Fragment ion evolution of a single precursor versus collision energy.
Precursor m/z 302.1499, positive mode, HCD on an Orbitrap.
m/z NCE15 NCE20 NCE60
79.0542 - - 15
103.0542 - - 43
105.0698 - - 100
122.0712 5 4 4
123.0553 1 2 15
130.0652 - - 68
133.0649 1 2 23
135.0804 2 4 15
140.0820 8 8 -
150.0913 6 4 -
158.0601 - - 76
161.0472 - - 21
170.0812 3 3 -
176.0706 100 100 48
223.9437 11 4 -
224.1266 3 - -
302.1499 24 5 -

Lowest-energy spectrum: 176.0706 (C10H10NO2+) on top. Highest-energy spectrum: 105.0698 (C8H9+) on top.
ADDUCT	[M+H]+
FRAGMENTS	176.0706 C10H10NO2+, 161.0472 C9H7NO2+, 158.0601 C10H8NO+, 135.0804 C9H11O+, 133.0649 C9H9O+, 130.0652 C9H8N+, 123.0553 C6H7N2O+, 105.0698 C8H9+
FORMULA	C16H19N3O3
SMILES	CCc1onc(C)c1NC(=O)N1CCc2ccc(O)cc2C1
